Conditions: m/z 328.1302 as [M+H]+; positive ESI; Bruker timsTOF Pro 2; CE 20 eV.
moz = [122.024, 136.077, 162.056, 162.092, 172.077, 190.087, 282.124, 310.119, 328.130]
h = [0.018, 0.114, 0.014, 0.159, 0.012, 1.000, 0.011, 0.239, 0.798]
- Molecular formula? C17H17N3O4
- Molecular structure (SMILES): COc1ccccc1N1CCC(NC(=O)c2cc[nH]c(=O)c2)C1=O
